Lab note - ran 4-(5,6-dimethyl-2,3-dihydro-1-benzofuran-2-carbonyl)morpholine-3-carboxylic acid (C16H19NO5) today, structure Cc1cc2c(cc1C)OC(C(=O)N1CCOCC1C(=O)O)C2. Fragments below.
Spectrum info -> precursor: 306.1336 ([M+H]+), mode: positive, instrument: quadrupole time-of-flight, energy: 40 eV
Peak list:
S >30%: 119.0864 [C9H11+],147.0811 [C10H11O+]
M 5-30%: 86.0613 [C4H8NO+],91.0554 [C7H7+],132.0632
W <5%: 117.0710 [C9H9+]
Collision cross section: 171.7
